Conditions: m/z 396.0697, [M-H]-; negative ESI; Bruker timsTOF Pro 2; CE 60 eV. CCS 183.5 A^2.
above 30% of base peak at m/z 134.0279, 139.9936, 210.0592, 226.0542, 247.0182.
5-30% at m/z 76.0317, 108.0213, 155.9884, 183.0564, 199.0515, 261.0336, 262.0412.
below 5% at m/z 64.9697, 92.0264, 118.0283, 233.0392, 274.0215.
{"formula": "C16H19N3O5S2", "smiles": "C1CCCN1S(=O)(=O)c1ccc(S(=O)(=O)Nc2ccc(OC)nc2)cc1"}
